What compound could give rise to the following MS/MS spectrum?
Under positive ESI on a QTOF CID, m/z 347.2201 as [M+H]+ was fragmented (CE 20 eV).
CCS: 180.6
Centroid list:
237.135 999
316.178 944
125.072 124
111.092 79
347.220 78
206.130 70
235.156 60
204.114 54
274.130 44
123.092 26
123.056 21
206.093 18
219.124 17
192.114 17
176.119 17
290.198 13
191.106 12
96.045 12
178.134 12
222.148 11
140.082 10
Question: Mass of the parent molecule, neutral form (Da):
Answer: 346.2117
Question: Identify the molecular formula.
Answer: C17H26N6O2
Question: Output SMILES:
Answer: CCCc1noc(CNC2CC(=O)N(C)C2c2c(C)nn(C)c2C)n1
